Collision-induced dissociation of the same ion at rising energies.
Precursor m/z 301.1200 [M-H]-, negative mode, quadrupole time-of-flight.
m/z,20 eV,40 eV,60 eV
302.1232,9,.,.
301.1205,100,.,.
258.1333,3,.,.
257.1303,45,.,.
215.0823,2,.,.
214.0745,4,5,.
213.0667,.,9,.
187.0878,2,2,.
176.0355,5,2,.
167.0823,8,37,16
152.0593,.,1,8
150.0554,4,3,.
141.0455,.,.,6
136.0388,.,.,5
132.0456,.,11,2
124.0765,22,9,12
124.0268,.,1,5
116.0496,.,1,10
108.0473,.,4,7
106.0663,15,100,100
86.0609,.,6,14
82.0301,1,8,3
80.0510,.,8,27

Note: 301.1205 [C16H17N2O4-] is the top peak at low CE, replaced by 106.0663 [C7H8N-] once the energy is high.
FRAGMENTS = 257.1303 C15H17N2O2-; 167.0823 C8H11N2O2-; 132.0456 C8H6NO-; 124.0765 C7H10NO-; 116.0496 C8H6N-; 106.0663 C7H8N-; 80.0510 C5H6N-
FORMULA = C16H18N2O4
SMILES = Cc1ccc(C(=O)O)cc1NC(=O)c1nc(C(C)C)oc1C
